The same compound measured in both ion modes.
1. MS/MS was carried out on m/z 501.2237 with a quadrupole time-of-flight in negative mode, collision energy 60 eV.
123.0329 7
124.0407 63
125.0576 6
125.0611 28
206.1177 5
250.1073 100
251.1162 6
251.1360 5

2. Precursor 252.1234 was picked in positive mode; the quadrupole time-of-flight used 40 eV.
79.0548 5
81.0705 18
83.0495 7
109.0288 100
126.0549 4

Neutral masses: 251.1155 from 501.2237 as [2M-H]-, 251.1161 from 252.1234 as [M+H]+.
FORMULA	C13H17NO4
FRAGMENTS	from the [2M-H]- precursor, 250.1073 C13H16NO4-; 206.1177 C12H16NO2-; 125.0611 C7H9O2-; 124.0407 C6H6NO2-; 123.0329 C6H5NO2-
SMILES	OC(=O)C1CCC(NC(=O)c2ccoc2C)CC1
NAME	4-(2-methylfuran-3-amido)cyclohexane-1-carboxylic acid
